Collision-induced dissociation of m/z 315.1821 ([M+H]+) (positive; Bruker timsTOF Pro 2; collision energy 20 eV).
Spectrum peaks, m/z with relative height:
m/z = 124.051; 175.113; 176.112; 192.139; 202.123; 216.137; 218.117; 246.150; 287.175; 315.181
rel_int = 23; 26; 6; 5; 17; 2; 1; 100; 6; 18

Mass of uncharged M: 314.1743
Precursor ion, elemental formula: C17H23N4O2+
Give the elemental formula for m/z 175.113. C12H15O+
So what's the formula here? C17H22N4O2
SMILES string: COc1ccc2c(c1)CC(C)N(C(=O)CCn1ccnn1)C2C
